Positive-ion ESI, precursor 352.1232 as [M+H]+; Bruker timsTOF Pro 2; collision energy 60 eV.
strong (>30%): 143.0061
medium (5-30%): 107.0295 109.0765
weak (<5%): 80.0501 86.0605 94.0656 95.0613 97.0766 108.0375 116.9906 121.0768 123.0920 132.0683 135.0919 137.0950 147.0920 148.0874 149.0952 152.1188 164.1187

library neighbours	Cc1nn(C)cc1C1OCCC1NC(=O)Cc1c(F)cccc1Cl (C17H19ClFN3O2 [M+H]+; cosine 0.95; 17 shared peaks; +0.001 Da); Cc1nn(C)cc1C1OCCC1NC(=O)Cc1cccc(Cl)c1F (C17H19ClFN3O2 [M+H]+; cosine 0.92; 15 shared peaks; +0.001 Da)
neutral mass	351.1150
formula	C17H19ClFN3O2
fragments	143.0061 C7H5ClF+; 123.0920 C7H11N2+; 109.0765 C6H9N2+; 108.0375 C7H5F+; 107.0295 C7H4F+; 97.0766 C5H9N2+
name	2-(2-chloro-4-fluorophenyl)-N-[(2R,3S)-2-(1,3-dimethyl-1H-pyrazol-4-yl)oxolan-3-yl]acetamide
smiles	Cc1nn(C)cc1C1OCCC1NC(=O)Cc1ccc(F)cc1Cl
